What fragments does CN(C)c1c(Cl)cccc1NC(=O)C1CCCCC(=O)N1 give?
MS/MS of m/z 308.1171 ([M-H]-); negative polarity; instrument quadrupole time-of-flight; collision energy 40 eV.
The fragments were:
**STRONG [30-100%]** 308.116,181.017,169.053
**MEDIUM [5-30%]** 138.056,117.046,110.061,82.067,80.051
**WEAK [0-5%]** 280.125,165.994,96.047,95.050
